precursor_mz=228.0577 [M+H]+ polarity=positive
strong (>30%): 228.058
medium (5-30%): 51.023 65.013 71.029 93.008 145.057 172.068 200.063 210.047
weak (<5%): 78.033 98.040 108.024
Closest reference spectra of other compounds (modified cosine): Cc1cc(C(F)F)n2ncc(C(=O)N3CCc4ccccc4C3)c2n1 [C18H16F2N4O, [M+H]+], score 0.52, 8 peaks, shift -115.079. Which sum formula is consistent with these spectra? C9H7F2N3O2. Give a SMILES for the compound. Cc1cc(C(F)F)n2ncc(C(=O)O)c2n1. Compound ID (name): 7-(difluoromethyl)-5-methylpyrazolo[1,5-a]pyrimidine-3-carboxylic acid. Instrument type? Orbitrap ID-X, MSn scans merged into one pseudo-MS2. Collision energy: NCE 20/40/60 merged.
